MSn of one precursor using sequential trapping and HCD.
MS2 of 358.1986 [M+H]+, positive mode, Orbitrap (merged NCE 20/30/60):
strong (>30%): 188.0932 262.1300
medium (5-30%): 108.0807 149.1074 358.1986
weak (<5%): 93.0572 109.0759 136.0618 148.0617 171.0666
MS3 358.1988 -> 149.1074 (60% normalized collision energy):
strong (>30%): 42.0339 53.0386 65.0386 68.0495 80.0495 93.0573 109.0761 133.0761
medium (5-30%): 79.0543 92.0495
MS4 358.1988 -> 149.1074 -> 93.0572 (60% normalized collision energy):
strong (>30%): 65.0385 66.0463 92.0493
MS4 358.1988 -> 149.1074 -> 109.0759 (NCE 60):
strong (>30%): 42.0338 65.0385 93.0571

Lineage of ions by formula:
C17H24N7O2+ -(C8H11N5O2)-> C9H13N2+ -(C3H6N)-> C6H7N+
C17H24N7O2+ -(C8H11N5O2)-> C9H13N2+ -(C3H4)-> C6H9N2+
1. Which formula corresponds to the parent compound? C17H23N7O2
2. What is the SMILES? C1CCC(c2c(C)n[nH]c2C)N1c1ncnc2c1ncn2C(CO)CO
